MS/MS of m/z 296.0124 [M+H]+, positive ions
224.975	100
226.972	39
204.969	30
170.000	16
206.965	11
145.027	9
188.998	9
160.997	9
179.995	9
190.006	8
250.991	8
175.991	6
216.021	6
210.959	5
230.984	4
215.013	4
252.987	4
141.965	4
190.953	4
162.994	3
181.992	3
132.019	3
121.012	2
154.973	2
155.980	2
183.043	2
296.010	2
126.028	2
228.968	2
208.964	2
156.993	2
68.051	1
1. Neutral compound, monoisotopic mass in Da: 295.0045
2. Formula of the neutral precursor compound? C11H9ClF3NOS
3. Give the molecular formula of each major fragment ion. 224.975 C8H5ClF3S+, 204.969 C8H4ClF2S+, 188.998 C8H4F3S+, 179.995 C7H4ClF3+, 145.027 C7H4F3+
4. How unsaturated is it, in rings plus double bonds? 6
5. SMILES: N#CCCCS(=O)c1ccc(Cl)c(C(F)(F)F)c1
6. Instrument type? Bruker timsTOF Pro 2
7. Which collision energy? stepped 20/40/60 eV
8. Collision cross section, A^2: 158.8
